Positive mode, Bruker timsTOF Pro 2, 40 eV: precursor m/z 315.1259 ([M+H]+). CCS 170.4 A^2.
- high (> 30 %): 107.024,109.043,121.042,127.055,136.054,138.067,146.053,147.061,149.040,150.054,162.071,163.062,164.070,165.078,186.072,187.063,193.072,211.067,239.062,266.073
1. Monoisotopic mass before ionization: 314.1179
2. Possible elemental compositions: C8H17ClF2N8O (+1.4 ppm), C16H15FN4O2 (+2.3 ppm), C16H23FOS2 (+3.8 ppm); 45 CHNOPSFCl formulas within 10 ppm
3. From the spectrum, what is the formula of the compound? C16H15FN4O2
4. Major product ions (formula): 266.073 C15H9FN3O+, 147.061 C10H8F+, 146.053 C10H7F+
5. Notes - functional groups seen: alcohol; benzene ring; pyrrolidine; pyrimidine; aryl fluoride
6. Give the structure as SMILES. Cc1noc2ncnc(N3CC(O)CC3c3ccc(F)cc3)c12
